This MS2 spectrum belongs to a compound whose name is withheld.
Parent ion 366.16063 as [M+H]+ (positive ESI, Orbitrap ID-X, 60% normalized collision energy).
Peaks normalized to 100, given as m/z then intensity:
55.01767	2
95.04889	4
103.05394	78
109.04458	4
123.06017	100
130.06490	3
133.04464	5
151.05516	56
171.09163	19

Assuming [M+H]+, what neutral mass results? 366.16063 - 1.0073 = 365.1534 Da.
34 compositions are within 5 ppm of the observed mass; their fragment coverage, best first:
C21H20FN3O2 -1.6 ppm, 100%
C12H22F2N7O2P -2.0 ppm, 100%
C14H17F2N9O +2.6 ppm, 100%
C18H21F2N3O3 -4.8 ppm, 100%
The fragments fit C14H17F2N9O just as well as C21H20FN3O2, but the true formula is C21H20FN3O2 (-1.6 ppm, RDBE 13).
Fragments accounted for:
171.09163 C11H11N2+, loss of C10H10FNO2
151.05516 C9H8FO+, loss of C12H13N3O
133.04464 C9H6F+, loss of C12H15N3O2
123.06017 C8H8F+, loss of C13H13N3O2
109.04458 C7H6F+, loss of C14H15N3O2; fluorobenzyl
103.05394 C8H7+, loss of C13H14FN3O2
Substructures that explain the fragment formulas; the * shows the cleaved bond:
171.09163 *Cn1cc(-c2ccccc2)c(C)n1
151.05516 *C1CCOc2ccc(F)cc21
Final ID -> Cc1nn(CC(=O)NC2CCOc3ccc(F)cc32)cc1-c1ccccc1 | C21H20FN3O2
